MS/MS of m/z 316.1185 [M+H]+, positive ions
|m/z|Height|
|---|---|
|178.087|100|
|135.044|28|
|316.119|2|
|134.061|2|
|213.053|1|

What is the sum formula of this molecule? C17H17NO5. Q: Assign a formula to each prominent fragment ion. 178.087 C10H12NO2+, 135.044 C8H7O2+. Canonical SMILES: COc1ccccc1C(=O)NCCOc1ccc2c(c1)OCO2. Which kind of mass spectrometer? Bruker timsTOF Pro 2. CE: 20 eV. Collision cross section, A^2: 174.8.
